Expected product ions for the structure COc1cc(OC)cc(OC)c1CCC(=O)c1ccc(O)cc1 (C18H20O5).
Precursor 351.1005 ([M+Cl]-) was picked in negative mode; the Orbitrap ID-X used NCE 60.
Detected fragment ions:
intense (over 30%)	92.026 [C6H4O-], 108.021, 134.037 [C8H6O2-]
